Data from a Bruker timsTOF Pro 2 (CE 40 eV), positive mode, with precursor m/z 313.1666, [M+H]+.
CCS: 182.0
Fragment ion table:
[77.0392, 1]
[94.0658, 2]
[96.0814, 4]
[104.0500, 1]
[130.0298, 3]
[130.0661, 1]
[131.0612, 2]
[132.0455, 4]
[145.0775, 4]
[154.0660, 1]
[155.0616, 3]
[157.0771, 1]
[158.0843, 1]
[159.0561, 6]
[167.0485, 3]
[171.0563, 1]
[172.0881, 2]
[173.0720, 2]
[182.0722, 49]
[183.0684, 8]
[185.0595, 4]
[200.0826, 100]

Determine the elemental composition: C17H20N4O2
Annotation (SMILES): Cn1cc(NC(=O)N2CC(O)C3(CC3)C2)c(-c2ccccc2)n1
Name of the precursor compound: 7-hydroxy-N-(1-methyl-3-phenyl-1H-pyrazol-4-yl)-5-azaspiro[2.4]heptane-5-carboxamide
